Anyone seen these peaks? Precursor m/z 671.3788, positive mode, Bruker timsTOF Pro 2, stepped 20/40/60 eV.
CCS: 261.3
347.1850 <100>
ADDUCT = [2M+Na]+
FORMULA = C19H24N4O
FRAGMENTS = 347.1850 C19H24N4NaO+
